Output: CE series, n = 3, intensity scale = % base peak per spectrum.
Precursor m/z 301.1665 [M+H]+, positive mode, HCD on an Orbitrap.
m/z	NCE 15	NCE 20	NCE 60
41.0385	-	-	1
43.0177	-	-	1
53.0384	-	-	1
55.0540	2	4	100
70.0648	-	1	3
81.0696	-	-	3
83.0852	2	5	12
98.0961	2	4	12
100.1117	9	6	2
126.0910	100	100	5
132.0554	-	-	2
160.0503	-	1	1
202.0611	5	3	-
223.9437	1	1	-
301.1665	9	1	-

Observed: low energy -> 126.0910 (C7H12NO+) base peak; high energy -> 55.0540 (C4H7+) base peak.
Question: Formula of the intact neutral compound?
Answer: C16H20N4O2
Question: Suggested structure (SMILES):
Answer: Cc1nc(-c2ccccc2NC(=O)N2CCCCCC2)no1
